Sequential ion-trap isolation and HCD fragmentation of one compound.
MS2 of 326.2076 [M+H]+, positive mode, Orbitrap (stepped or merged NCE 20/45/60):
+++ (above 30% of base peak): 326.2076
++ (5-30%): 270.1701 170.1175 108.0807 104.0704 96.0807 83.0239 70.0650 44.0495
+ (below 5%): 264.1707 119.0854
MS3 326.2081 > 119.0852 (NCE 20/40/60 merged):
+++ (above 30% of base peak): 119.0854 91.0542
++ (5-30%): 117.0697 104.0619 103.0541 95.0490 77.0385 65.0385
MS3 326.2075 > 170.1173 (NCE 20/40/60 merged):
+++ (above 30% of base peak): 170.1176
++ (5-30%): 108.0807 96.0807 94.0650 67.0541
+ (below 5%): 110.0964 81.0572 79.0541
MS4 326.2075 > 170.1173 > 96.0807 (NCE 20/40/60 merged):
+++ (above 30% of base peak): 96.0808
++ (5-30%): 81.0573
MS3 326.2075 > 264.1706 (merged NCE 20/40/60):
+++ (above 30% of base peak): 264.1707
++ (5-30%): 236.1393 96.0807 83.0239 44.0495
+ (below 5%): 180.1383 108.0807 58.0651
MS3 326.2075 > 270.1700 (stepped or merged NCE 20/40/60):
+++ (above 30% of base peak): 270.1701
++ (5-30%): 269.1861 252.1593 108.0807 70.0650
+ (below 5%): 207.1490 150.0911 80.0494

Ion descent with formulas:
C16H28N3O4+ -(C7H17N3O4)-> C9H11+
C16H28N3O4+ -(C7H12N2O2)-> C9H16NO2+ -(C3H6O2)-> C6H10N+
C16H28N3O4+ -(C2H6O2)-> C14H22N3O2+
C16H28N3O4+ -(C2H4N2)-> C14H24NO4+
Identify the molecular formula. C16H27N3O4. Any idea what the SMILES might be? Cc1noc(C2CCCOC2C2CCN(CC(O)CO)CC2)n1.
